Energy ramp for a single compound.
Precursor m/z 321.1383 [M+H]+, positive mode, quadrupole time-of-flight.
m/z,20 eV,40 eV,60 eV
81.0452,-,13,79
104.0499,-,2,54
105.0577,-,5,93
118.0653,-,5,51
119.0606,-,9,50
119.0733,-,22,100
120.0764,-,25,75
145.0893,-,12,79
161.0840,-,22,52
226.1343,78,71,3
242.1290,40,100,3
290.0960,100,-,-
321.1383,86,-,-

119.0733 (C8H9N+) becomes the base peak at high energy, while 290.0960 (C14H16N3O2S+) holds that role at low energy.
1. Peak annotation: 290.0960 C14H16N3O2S+; 226.1343 C14H16N3+; 145.0893 C10H11N+; 119.0733 C8H9N+; 119.0606 C7H7N2+; 118.0653 C8H8N+; 105.0577 C7H7N+; 104.0499 C7H6N+
2. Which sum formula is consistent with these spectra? C15H20N4O2S
3. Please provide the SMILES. CNS(=O)(=O)c1ccc(N2CCCC(c3ccn[nH]3)C2)cc1
